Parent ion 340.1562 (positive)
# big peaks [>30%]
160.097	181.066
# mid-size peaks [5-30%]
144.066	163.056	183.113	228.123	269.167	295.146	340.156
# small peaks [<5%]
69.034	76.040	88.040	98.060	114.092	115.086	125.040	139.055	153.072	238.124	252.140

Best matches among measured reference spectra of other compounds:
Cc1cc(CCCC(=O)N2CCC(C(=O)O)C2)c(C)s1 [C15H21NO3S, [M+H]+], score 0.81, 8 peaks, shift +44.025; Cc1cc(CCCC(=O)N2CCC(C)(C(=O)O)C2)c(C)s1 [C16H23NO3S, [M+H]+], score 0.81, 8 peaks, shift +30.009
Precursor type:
[M+H]+
Molecular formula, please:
C17H22FNO5
Contained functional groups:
carboxylic acid, amide, benzene ring, aryl fluoride
Identify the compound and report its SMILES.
O=C(O)CN(C(=O)CCCOc1ccccc1F)C1CCOCC1
Name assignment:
2-[4-(2-fluorophenoxy)-N-(oxan-4-yl)butanamido]acetic acid
Which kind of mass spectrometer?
Bruker timsTOF Pro 2
Collision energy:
20 eV
Collision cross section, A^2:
180.2
